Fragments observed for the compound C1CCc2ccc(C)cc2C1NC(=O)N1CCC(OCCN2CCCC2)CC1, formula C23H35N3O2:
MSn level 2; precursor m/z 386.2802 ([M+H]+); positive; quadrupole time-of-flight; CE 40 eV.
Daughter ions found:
peak 84.081 I=15; peak 98.097 I=33; peak 105.070 I=3; peak 110.060 I=5; peak 116.107 I=19; peak 127.087 I=6; peak 130.078 I=2; peak 145.102 I=100; peak 199.181 I=25; peak 225.160 I=18; peak 242.187 I=21
Collision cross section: 189.4
